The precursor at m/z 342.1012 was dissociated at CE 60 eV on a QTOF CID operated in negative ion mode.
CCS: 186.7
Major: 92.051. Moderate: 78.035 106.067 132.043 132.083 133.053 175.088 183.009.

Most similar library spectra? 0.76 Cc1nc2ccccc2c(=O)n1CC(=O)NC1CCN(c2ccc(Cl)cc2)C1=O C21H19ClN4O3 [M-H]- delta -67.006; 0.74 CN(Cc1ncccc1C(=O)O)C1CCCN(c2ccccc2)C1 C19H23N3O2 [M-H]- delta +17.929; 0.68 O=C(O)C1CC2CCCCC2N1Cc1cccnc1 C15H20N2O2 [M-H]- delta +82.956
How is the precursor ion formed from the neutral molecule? [M-H]-
Give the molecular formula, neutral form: C18H18ClN3O2
Best-matching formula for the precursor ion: C18H17ClN3O2-
MS2 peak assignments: 175.088 C10H11N2O-, 92.051 C6H6N-, 78.035 C5H4N-
Key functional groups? amide; lactam; benzene ring; pyridine; aryl chloride
Q: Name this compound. N-[1-(3-chlorophenyl)-2-oxopyrrolidin-3-yl]-3-(pyridin-4-yl)propanamide
Top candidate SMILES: O=C(CCc1ccncc1)NC1CCN(c2cccc(Cl)c2)C1=O
